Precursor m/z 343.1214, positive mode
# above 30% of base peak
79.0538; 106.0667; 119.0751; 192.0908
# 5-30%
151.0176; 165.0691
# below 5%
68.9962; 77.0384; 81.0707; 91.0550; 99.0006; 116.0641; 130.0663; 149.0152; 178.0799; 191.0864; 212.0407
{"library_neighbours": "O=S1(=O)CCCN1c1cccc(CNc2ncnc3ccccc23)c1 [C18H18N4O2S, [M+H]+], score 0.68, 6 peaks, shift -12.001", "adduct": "[M+H-CH3OH]+", "candidate_formulas": "C20H23ClN2O3 (+1.7 ppm), C19H23N2O4P (+2.1 ppm), C16H16F2N8O (-3.1 ppm), C10H20F6N4O4 (+3.9 ppm); 106 CHNOPSFCl formulas within 10 ppm", "formula": "C20H23ClN2O3", "name": "N-({[2-(4-chlorophenyl)-2-methoxyethyl]carbamoyl}(phenyl)methyl)propanamide", "smiles": "CCC(=O)NC(C(=O)NCC(OC)c1ccc(Cl)cc1)c1ccccc1", "instrument": "Bruker timsTOF Pro 2", "collision_energy": "60 eV", "ccs": "189.4"}
